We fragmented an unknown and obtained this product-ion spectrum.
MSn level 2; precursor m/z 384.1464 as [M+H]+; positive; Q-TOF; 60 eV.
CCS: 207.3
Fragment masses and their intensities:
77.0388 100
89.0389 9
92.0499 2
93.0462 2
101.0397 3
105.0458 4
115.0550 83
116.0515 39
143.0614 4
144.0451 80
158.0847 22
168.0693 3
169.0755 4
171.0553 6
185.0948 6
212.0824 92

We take [M+H]+, so the intact neutral weighs 384.1464 - 1.0073 = 383.1391 Da.
Note: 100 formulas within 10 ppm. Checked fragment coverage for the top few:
C17H20F3N5S -0.1 ppm, 100%
C19H18FN5O3 -0.6 ppm, 100%
C20H22N3O3P -2.0 ppm, 100%
C22H17N5O2 +2.3 ppm, 100%
Equal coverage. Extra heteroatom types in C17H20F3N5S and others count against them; C22H17N5O2 stands (+2.3 ppm, RDBE 17).
Observed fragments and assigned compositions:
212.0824 C12H10N3O+, loss of C10H8N2O
171.0553 C10H7N2O+, loss of C12H11N3O
169.0755 C11H9N2+, loss of C11H9N3O2
143.0614 C9H7N2+, loss of C13H11N3O2
77.0388 C6H5+, loss of C16H13N5O2; phenyl
Everything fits N-[3-(2-methylpyrimidin-4-yl)phenyl]-6-oxo-1-phenyl-1,6-dihydropyridazine-3-carboxamide, C22H17N5O2, SMILES Cc1nccc(-c2cccc(NC(=O)c3ccc(=O)n(-c4ccccc4)n3)c2)n1.
